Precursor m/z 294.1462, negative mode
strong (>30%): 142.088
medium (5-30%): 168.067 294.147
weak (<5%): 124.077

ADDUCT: [M-H]-
NEUTRAL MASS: 295.1532
FORMULA: C14H21N3O4
SMILES: CC(C)c1cc(NC(=O)NC2CCC(C(=O)O)CC2)no1
INSTRUMENT: Bruker timsTOF Pro 2
COLLISION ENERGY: stepped 20/40/60 eV
CCS: 174.7
